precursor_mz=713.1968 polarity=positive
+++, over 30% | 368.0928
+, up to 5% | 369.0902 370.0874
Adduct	[2M+Na]+
Neutral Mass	345.1035
Formula	C18H19NO4S
Fragments	368.0928 C18H19NNaO4S+
Instrument	Bruker timsTOF Pro 2
Collision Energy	20 eV
Ccs	271.0
